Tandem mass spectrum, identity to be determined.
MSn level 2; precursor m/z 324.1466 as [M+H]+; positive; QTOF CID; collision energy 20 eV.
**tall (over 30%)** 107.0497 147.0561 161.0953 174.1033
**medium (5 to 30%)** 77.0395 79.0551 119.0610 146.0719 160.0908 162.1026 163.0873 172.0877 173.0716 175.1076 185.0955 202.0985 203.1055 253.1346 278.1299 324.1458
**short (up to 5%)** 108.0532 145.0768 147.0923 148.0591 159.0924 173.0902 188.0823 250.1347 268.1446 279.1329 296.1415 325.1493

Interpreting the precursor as [M+H]+ gives M = 324.1466 - 1.0073, i.e. 323.1393 Da.
Within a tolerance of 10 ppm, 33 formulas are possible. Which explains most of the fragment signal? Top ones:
C14H18FN5O3 -0.1 ppm, 79%
C15H22N3O3P -1.7 ppm, 79%
C17H17N5O2 +3.4 ppm, 84%
C14H21N5O2S -7.0 ppm, 80%
Top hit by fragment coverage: C17H17N5O2 [+3.4 ppm, RDBE 12]
Formulas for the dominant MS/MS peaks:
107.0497 C7H7O+, loss of C10H11N5O
79.0551 C6H7+, loss of C11H11N5O2
77.0395 C6H5+, loss of C11H13N5O2; phenyl
Give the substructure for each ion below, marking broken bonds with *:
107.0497 *COc1ccccc1
79.0551 *c1ccccc1
77.0395 *c1ccccc1
Which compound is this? N-[2-(5-ethyl-1H-1,2,3,4-tetrazol-1-yl)phenyl]-2-phenoxyacetamide, C17H17N5O2, SMILES CCc1nnnn1-c1ccccc1NC(=O)COc1ccccc1.
